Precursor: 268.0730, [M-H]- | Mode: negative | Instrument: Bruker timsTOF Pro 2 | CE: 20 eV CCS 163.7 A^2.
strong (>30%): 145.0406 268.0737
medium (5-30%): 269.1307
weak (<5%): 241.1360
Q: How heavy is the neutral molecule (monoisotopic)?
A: 269.0800
Q: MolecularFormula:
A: C14H11N3O3
Q: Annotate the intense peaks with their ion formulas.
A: 145.0406 C8H5N2O-
Q: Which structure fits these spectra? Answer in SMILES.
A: c1coc(CNC(=O)c2n[nH]c(=O)c3ccccc23)c1
